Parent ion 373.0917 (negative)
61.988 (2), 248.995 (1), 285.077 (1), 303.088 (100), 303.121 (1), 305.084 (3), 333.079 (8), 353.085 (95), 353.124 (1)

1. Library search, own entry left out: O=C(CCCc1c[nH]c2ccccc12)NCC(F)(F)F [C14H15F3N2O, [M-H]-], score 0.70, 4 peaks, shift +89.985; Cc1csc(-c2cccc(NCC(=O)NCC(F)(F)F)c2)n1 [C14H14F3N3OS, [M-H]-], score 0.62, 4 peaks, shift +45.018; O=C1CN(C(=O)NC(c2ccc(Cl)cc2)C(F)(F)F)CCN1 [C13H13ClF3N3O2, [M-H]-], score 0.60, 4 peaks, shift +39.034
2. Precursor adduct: [M-H]-
3. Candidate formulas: C18H13F3N4O2 (-0.2 ppm), C11H22N2O10S (-1.4 ppm), C20H17ClF2N2O (-2.1 ppm), C15H14F4N4O3 (-3.3 ppm), C14H22Cl2F2N2O3 (+3.8 ppm); 70 CHNOPSFCl formulas within 5 ppm
4. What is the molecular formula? C18H13F3N4O2
5. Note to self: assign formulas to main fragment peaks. 353.085 C18H11F2N4O2-, 333.079 C18H10FN4O2-, 303.088 C17H11N4O2-
6. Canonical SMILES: O=C(Nc1ccc(OC(F)F)cc1F)c1cccc(Nc2ncccn2)c1
7. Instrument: Orbitrap ID-X
8. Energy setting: NCE 30%
